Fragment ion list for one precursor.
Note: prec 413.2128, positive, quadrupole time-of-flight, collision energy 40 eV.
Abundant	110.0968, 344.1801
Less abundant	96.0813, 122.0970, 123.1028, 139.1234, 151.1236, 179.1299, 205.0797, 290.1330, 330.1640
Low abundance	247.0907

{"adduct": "[M+H]+", "formula": "C21H28N6OS", "smiles": "C1(Cn2ccnn2)CCCCN1CCC(=O)Nc1sc2c(c1C#N)CCCCC2"}
